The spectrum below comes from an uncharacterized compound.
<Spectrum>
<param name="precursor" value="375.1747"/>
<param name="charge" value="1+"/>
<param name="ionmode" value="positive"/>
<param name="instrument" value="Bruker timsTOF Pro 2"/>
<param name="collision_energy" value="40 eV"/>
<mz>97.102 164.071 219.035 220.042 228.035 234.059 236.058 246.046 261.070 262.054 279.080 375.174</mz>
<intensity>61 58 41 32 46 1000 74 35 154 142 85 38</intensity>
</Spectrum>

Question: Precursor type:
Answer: [M+H]+
Question: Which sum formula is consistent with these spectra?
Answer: C20H26N2O3S
Question: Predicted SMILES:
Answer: C1CC(NC(=O)Cc2csc(-c3cccc(OC)c3OC)n2)CCC1C
